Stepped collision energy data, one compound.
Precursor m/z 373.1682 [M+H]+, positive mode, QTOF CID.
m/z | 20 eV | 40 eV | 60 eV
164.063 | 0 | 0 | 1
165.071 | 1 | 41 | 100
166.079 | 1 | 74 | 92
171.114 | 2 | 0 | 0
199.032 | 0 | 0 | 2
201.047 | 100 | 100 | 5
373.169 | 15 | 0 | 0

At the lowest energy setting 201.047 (C13H10Cl+) is the base peak; at the highest, 165.071 (C13H9+) is.
Dominant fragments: 201.047 C13H10Cl+; 166.079 C13H10+; 165.071 C13H9+
State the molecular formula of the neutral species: C21H25ClN2O2
Title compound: 4-{4-[(2-chlorophenyl)(phenyl)methyl]piperazin-1-yl}butanoic acid
Best-matching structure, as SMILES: O=C(O)CCCN1CCN(C(c2ccccc2)c2ccccc2Cl)CC1
